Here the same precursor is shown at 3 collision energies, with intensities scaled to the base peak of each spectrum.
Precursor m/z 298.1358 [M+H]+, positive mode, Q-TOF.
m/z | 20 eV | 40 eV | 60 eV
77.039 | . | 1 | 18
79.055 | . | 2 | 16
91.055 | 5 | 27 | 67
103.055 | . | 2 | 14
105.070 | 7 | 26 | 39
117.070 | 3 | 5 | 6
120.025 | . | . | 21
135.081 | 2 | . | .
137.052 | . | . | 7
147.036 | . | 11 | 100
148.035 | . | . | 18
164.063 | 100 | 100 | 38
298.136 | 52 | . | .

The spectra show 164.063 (C8H7FN3+) as the strongest signal at low energy, with 147.036 (C8H4FN2+) taking its place at high energy.
- Fragmentation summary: 164.063 C8H7FN3+, 147.036 C8H4FN2+, 105.070 C8H9+, 103.055 C8H7+, 91.055 C7H7+, 79.055 C6H7+, 77.039 C6H5+
- What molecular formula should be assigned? C17H16FN3O
- State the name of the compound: (3R)-3-[(6-fluoroquinazolin-4-yl)amino]-3-phenylpropan-1-ol
- Assigned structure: OCCC(Nc1ncnc2ccc(F)cc12)c1ccccc1
